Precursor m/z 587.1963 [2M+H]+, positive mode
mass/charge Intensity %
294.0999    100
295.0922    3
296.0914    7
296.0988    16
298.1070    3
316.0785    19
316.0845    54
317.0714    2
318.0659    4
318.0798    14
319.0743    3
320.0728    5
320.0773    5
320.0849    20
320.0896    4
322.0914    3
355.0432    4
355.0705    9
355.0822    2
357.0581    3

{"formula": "C14H16ClN3O2", "instrument": "Bruker timsTOF Pro 2", "collision_energy": "20 eV"}
